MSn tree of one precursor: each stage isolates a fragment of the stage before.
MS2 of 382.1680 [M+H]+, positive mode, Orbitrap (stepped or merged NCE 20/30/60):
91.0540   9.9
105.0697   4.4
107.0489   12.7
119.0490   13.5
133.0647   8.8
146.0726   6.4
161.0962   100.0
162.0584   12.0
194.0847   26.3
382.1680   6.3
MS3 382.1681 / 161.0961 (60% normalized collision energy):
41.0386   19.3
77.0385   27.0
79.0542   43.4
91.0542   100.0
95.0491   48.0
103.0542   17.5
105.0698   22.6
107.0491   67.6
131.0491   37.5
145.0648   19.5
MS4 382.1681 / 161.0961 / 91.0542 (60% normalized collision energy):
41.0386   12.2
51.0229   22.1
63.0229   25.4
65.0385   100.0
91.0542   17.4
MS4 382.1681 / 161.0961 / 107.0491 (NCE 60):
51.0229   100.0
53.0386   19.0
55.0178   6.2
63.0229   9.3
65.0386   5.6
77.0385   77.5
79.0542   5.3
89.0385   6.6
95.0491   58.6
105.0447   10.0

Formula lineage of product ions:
C19H28NO5S+, minus C8H15NO4S gives C11H13O+, minus C4H6O gives C7H7+
C19H28NO5S+, minus C8H15NO4S gives C11H13O+, minus C4H6 gives C7H7O+
- Deduce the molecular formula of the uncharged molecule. C19H27NO5S
- Best-matching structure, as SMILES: COCCN(C(=O)C1CC(C)(C)Oc2ccccc21)C1CCS(=O)(=O)C1
